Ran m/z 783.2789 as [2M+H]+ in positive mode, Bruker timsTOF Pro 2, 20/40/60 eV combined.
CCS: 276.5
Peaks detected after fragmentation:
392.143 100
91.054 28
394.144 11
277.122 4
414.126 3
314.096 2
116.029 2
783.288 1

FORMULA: C22H21N3O2S
SMILES: c1(C)cc2oc(=O)cc(CSc3nnc(C)n3Cc3ccccc3)c2cc1C
